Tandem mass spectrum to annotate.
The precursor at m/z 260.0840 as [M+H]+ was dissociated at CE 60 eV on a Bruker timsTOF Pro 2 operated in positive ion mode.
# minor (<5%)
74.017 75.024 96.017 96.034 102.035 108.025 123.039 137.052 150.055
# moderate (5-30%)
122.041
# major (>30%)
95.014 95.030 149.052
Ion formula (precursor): C13H11FN3O2+
Which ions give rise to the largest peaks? 149.052 C8H6FN2+, 95.014 C5H3O2+
Calculated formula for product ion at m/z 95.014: C5H3O2+
Formula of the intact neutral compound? C13H10FN3O2
Moieties: amide, benzene ring, furan, imidazole, aryl fluoride
Inferred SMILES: o1ccc(C(=O)NCc2nc3cc(F)ccc3[nH]2)c1
